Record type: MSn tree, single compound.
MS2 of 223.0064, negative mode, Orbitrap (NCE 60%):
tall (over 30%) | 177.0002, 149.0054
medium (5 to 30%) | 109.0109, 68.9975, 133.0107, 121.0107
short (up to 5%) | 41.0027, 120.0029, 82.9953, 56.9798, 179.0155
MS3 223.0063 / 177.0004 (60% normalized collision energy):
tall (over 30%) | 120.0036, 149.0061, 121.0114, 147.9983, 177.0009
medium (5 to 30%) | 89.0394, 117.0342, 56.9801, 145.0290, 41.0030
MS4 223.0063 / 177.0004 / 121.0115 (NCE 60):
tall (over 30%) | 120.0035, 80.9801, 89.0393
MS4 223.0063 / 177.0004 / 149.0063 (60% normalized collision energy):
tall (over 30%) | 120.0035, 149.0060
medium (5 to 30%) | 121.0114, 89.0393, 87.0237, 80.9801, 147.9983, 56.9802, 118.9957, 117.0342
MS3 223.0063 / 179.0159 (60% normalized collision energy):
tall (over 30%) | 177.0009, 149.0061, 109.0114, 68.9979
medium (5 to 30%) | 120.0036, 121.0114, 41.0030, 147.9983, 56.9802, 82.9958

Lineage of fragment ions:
C10H7O4S-, minus CH2O2 gives C9H5O2S-, minus C2O2 gives C7H5S-
C10H7O4S-, minus CH2O2 gives C9H5O2S-, minus CO gives C8H5OS-
C10H7O4S-, minus CO2 gives C9H7O2S-
Question: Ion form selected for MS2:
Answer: [M-H]-
Question: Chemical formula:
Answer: C10H8O4S
Question: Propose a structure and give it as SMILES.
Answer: s1ccc2c(O)ccc(C(O)C(=O)O)c12
Question: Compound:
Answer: 2-Hydroxy-2-(4-hydroxybenzo[b]thiophen-7-yl)acetic acid
